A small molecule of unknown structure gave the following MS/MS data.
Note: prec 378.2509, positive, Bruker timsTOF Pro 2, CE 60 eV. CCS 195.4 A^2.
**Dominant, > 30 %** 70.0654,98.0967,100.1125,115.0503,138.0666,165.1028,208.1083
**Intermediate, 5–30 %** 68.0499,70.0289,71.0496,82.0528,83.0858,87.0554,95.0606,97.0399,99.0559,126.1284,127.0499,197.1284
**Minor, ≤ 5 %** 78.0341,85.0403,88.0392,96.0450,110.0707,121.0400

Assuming [M+H]+, subtracting the adduct gives 378.2509 - 1.0073 = 377.2436 Da for the neutral.
20 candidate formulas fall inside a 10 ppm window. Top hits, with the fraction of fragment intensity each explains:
C19H31N5O3 +2.5 ppm, 100%
C14H29F2N9O -7.1 ppm, 100%
C17H30F3N5O +9.0 ppm, 100%
Fragment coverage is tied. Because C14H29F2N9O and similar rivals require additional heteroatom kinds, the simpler C19H31N5O3 is chosen (+2.5 ppm; RDBE 7).
How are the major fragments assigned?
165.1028 C9H13N2O+, loss of C10H19N3O2
138.0666 C6H8N3O+, loss of C13H24N2O2
115.0503 C4H7N2O2+, loss of C15H25N3O
98.0967 C6H12N+, loss of C13H20N4O3
70.0654 C4H8N+, loss of C15H24N4O3; pyrrolinium (proline/pyrrolidine immonium)
Structural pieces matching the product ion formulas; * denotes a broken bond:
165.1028 *CCCC(*)c1noc(C(C)C)n1
138.0666 *c1nc(C2CCCN2*)no1
98.0967 *N1CCCCC1C
70.0654 *C1CCCN1*
Record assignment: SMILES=CC(NC(=O)N1CCCC1c1noc(C(C)C)n1)C(=O)N1CCCCC1C; formula=C19H31N5O3
